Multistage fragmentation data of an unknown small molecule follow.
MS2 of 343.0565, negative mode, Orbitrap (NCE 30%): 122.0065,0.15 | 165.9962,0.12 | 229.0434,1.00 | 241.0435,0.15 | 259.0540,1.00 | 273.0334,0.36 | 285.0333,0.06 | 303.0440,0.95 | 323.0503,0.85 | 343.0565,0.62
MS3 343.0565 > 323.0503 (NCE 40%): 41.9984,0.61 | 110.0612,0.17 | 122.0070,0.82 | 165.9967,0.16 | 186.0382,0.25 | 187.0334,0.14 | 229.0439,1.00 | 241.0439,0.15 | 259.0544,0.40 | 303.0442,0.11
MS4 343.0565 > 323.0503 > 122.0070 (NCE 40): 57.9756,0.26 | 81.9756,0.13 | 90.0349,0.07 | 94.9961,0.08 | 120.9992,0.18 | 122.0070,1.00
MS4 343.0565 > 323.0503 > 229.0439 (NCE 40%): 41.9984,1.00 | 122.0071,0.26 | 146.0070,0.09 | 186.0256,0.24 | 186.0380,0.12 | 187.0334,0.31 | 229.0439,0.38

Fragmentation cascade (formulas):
C14H13F2N2O4S- -(FH)-> C14H12FN2O4S- -(C8H8FNO4)-> C6H4NS-
C14H13F2N2O4S- -(FH)-> C14H12FN2O4S- -(C2H3FO3)-> C12H9N2OS-
What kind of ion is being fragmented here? [M-H]-. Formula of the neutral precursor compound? C14H14F2N2O4S. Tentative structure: c12cc(C(=O)NC3CCOCCC3(F)F)[nH]c1cc(C(=O)O)s2.
